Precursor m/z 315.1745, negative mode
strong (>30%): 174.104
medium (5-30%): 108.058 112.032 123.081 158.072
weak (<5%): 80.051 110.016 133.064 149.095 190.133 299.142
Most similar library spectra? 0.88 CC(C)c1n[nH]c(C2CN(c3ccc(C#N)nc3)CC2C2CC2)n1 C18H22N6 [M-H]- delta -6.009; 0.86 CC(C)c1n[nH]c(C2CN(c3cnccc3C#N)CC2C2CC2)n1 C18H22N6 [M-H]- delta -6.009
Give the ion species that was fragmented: [M-H]-
Candidate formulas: C13H22F2N6O (-1.7 ppm), C16H21FN6 (+1.9 ppm), C12H27ClF2N4O (-7.5 ppm), C9H26FN6O3P (+9.4 ppm); 23 CHNOPSFCl formulas within 10 ppm
From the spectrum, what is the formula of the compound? C16H21FN6
Which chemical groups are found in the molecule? pyrrolidine; pyrimidine; aryl fluoride
Structure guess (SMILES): CC(C)c1n[nH]c(C2CN(c3cc(F)ncn3)CC2C2CC2)n1
MS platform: Bruker timsTOF Pro 2
Which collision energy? 60 eV
CCS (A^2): 180.2
